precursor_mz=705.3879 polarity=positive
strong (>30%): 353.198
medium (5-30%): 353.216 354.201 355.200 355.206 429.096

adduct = [2M+H]+
formula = C20H24N4O2
instrument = Bruker timsTOF Pro 2
collision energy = 20 eV
ccs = 247.3
